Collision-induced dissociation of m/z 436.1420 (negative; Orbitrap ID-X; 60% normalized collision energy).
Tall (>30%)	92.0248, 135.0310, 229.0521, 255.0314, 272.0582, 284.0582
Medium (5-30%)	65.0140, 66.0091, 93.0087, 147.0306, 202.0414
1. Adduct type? [M-H]-
2. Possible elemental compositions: C22H20FN5O4 (-1.5 ppm), C20H20ClN9O (+3.1 ppm), C15H25FN5O7P (+3.9 ppm); 98 CHNOPSFCl formulas within 5 ppm
3. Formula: C22H20FN5O4
4. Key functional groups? methoxy, benzene ring, pyrimidine, aryl fluoride
5. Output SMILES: COc1ccc(CCNc2ncc3c(=O)n(-c4cccc(F)c4)c(=O)[nH]c3n2)cc1OC
